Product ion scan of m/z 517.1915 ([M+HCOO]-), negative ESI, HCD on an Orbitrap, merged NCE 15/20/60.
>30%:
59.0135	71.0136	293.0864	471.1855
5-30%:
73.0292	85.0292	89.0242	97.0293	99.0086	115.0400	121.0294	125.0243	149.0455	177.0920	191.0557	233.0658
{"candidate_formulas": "C13H31F3N6O7S (+1.3 ppm), C22H32O11 (-2.5 ppm), C16H30F2N6O6S (+3.7 ppm), C20H32ClF3N2O5 (-4.0 ppm), C19H27ClF2N8O2 (+4.1 ppm); 122 CHNOPSFCl formulas within 5 ppm", "formula": "C22H32O11", "class": "Organooxygen compounds / Carbohydrates and carbohydrate conjugates", "groups": "phenol, alcohol, glycoside, benzene ring, prenyl", "smiles": "c1(CC=C(C)C)cc(OC2OC(COC3OCC(O)(CO)C3O)C(O)C(O)C2O)ccc1O"}
